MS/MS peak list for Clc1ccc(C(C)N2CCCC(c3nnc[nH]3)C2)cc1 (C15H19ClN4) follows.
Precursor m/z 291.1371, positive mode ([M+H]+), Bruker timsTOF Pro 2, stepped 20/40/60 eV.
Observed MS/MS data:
77.0386	21
103.0544	61
114.0915	13
124.0872	30
139.0313	72
153.1140	100
291.1367	11
Collision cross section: 169.8
